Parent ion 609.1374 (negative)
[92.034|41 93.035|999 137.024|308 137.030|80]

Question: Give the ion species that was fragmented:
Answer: [2M-H]-
Question: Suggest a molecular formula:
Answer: C15H15NO4S
Question: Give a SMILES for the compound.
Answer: Cc1cscc1C(=O)NCCOc1ccc(C(=O)O)cc1
Question: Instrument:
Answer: Bruker timsTOF Pro 2
Question: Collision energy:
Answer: 60 eV
Question: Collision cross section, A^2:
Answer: 241.7
